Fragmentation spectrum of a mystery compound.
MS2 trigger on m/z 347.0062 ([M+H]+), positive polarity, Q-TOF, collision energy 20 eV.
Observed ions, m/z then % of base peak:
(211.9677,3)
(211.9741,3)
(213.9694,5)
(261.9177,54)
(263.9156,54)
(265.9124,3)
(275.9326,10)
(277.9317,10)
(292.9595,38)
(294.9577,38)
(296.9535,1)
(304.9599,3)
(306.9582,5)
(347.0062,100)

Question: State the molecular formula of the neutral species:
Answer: C12H15BrN2O3S
Question: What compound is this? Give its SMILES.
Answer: CN(C(=O)c1ccc(Br)c(S(N)(=O)=O)c1)C1CCC1
